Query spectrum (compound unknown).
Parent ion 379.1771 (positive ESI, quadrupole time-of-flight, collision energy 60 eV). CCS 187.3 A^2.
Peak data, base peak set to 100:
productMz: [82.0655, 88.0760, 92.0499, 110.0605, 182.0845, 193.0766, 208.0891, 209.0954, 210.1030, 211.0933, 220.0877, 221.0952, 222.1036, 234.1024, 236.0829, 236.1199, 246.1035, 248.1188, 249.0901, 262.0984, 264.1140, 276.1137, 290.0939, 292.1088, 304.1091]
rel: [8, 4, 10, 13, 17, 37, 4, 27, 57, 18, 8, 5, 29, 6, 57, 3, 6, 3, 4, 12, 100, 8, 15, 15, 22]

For [M+H]+ the neutral molecule weighs 379.1771 - 1.0073 = 378.1698.
At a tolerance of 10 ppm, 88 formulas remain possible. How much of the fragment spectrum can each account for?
C18H23FN4O4 -1.3 ppm, 97%
C21H22N4O3 +1.7 ppm, 100%
C15H23N8O2P +4.4 ppm, 97%
Parsimony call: C21H22N4O3 (+1.7 ppm, RDBE 13) beats C15H23N8O2P, which covers the fragments equally but needs more heteroatom kinds.
Consistent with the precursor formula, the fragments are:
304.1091 C18H14N3O2+, loss of C3H9NO
264.1140 C16H14N3O+, loss of C5H9NO2
236.0829 C14H10N3O+, loss of C7H13NO2
222.1036 C14H12N3+, loss of C7H11NO3
210.1030 C13H12N3+, loss of C8H11NO3
193.0766 C13H9N2+, loss of C8H14N2O3
182.0845 C12H10N2+, loss of C9H13N2O3
Suggested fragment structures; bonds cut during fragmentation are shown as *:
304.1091 *CC(CC(*)=O)C(=O)Nc1cccc(-c2nc3ccccc3[nH]2)c1
236.0829 *C(=O)Nc1cccc(-c2nc3ccccc3[nH]2)c1
210.1030 *Nc1cccc(-c2nc3ccccc3[nH]2)c1
193.0766 *c1cccc(-c2nc3ccccc3[nH]2)c1
The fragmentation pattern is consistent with COCCN1CC(C(=O)Nc2cccc(-c3nc4ccccc4[nH]3)c2)CC1=O, formula C21H22N4O3.
